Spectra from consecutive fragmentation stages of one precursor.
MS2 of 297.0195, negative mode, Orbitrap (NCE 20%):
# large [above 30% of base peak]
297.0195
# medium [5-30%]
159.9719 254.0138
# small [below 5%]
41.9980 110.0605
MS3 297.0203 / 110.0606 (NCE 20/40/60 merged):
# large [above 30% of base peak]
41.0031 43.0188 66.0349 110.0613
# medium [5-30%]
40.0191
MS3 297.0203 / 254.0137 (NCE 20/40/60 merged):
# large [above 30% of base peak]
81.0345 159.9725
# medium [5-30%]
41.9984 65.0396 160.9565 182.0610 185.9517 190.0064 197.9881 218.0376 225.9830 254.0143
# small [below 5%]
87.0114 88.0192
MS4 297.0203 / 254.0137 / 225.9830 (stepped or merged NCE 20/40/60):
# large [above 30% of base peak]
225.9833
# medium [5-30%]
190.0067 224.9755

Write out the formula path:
C13H11Cl2N2O2-, minus C7H3Cl2NO gives C6H8NO-
C13H11Cl2N2O2-, minus CHNO gives C12H10Cl2NO-, minus C2H4 gives C10H6Cl2NO-
PRECURSOR_TYPE: [M-H]-
Which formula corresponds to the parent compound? C13H12Cl2N2O2
SMILES: CC1(C2CC2)NC(=O)N(c2cc(Cl)cc(Cl)c2)C1=O
